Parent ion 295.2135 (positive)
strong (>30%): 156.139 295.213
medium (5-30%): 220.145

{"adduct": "[M+H]+", "formula": "C15H26N4O2", "precursor_ion": "C15H27N4O2+", "smiles": "COc1ccnc(N(C)CC2CCN(CC(C)O)CC2)n1", "instrument": "Bruker timsTOF Pro 2", "collision_energy": "20 eV", "ccs": "166.4"}
